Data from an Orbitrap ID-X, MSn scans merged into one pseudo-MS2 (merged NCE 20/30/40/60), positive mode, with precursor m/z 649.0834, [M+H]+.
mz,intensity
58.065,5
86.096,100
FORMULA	C31H30Br2N4O2
SMILES	CCN(CC)CCC(=O)N1N=C(c2c(-c3ccccc3)c3cc(Br)ccc3[nH]c2=O)CC1c1ccc(Br)cc1
